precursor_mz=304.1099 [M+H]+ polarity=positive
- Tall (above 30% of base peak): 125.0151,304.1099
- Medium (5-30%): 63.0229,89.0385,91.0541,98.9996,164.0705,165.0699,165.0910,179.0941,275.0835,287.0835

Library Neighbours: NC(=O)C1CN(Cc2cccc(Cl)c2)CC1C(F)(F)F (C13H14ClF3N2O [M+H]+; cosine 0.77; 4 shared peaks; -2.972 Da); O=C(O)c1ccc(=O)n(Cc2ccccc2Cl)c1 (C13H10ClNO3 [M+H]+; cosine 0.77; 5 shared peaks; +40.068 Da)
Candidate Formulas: C17H18ClNO2 (+0.1 ppm), C8H14FN9OS (+0.1 ppm), C15H14FN3O3 (+2.3 ppm), C14H19ClFNO3 (-3.7 ppm); 20 CHNOPSFCl formulas within 5 ppm
Formula: C17H18ClNO2
Precursor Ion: C17H19ClNO2+
Diagnostic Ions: 125.0151 = chlorobenzyl, 91.0541 = benzyl/tropylium
Smiles: COc1cc2c(cc1OC)C(c1ccc(Cl)cc1)NCC2
Instrument: Orbitrap ID-X, MSn scans merged into one pseudo-MS2
Collision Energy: merged NCE 20/30/40/60
